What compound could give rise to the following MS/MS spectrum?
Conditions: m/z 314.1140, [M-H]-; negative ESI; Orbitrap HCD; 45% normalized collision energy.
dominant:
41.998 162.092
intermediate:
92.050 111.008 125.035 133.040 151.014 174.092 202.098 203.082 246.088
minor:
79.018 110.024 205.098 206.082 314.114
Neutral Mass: 315.1219
Precursor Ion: C16H16N3O4-
Fragments: 246.088 C12H12N3O3-; 203.082 C11H11N2O2-; 162.092 C10H12NO-; 133.040 C7H5N2O-; 41.998 CNO-
Diagnostic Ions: 41.998 = cyanate
Formula: C16H17N3O4
Rdbe: 10
Groups: amide; benzene ring; furan
Smiles: CCCC(=O)Nc1ccc(C(=O)NNC(=O)c2ccco2)cc1
